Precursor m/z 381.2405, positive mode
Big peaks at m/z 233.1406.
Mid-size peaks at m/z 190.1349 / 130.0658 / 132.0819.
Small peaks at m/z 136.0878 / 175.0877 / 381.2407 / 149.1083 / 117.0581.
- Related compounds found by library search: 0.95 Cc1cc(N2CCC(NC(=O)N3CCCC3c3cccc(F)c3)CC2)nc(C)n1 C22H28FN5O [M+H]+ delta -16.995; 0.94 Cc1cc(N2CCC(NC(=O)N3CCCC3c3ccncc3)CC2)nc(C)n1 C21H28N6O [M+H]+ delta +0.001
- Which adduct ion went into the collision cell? [M+H]+
- Monoisotopic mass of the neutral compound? 380.2325
- Based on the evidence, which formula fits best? C21H28N6O
- What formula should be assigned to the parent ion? C21H29N6O+
- Please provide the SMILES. CCc1cc(N2CCC(NC(=O)N3CCCC3c3ccncc3)CC2)ncn1
- Instrument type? Bruker timsTOF Pro 2
- CE: 40 eV
- CCS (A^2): 187.8
